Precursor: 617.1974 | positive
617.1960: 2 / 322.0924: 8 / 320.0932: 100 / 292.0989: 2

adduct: [2M+Na]+
formula: C14H19NO4S
precursor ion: C28H38N2NaO8S2+
rdbe: 6
name: (2S)-1-(2-ethylbenzenesulfonyl)-2-methylpyrrolidine-2-carboxylic acid
smiles: CCc1ccccc1S(=O)(=O)N1CCCC1(C)C(=O)O
instrument: Bruker timsTOF Pro 2
collision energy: 20/40/60 eV combined
ccs: 236.6
